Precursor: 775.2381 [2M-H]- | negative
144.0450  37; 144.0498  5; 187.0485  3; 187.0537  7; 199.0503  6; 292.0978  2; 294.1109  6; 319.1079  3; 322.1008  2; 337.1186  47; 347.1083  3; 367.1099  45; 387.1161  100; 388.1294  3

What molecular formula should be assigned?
C20H18F2N2O4
How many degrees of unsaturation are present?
12
Predicted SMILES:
COc1ccc(CCNC(=O)c2c[nH]c(=O)c3ccccc23)cc1OC(F)F
MS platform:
Bruker timsTOF Pro 2
Energy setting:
60 eV
Collision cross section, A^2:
260.1
